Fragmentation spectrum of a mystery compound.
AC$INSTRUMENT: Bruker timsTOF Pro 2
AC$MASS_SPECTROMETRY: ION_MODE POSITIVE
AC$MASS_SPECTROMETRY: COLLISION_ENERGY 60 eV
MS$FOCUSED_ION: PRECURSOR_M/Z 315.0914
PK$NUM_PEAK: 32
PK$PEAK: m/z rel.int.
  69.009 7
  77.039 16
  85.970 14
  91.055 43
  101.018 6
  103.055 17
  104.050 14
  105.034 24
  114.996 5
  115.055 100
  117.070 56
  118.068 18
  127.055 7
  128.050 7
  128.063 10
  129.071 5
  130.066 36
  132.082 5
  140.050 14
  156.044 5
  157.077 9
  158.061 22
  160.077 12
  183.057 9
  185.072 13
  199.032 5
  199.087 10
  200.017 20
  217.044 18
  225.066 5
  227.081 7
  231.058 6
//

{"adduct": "[M+H]+", "formula": "C15H14N4O2S", "smiles": "Cc1nnc(CSc2nc(=O)c(C)c(-c3ccccc3)[nH]2)o1"}
